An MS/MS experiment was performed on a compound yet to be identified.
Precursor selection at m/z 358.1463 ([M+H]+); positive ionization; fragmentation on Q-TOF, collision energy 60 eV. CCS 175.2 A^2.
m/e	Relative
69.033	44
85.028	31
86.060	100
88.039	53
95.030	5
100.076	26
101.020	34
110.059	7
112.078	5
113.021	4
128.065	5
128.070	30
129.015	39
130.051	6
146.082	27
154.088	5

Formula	C17H21F2NO5
Smiles	c1(F)cc(F)ccc1OC(C(=O)N1CCOC(CC(=O)O)C1)C(C)C
